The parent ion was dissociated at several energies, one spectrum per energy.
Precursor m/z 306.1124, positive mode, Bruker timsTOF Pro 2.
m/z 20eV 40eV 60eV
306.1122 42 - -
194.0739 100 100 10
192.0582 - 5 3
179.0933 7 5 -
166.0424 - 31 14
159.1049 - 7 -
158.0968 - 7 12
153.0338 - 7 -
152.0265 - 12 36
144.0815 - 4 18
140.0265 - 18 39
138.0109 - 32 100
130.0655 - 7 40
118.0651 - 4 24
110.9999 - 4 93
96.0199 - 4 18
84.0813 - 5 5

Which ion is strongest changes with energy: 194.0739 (C11H13ClN+) at the low end, 138.0109 (C7H5ClN+) at the high end.
Adduct	[M+H]+
Formula	C14H16ClN5O
Smiles	O=C(NC1CCCN(c2ccccc2Cl)C1)c1c[nH]nn1
